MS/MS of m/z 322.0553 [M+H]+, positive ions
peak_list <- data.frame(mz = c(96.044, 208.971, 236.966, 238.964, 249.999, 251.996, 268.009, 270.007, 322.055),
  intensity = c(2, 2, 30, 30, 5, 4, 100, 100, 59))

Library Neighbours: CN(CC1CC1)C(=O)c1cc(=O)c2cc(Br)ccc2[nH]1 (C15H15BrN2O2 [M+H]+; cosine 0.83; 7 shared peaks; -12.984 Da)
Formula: C14H16BrN3O
Precursor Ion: C14H17BrN3O+
Smiles: CN(Cc1cc(=O)n2cc(Br)ccc2n1)CC1CC1
Instrument: Bruker timsTOF Pro 2
Collision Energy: 20 eV
Ccs: 167.2
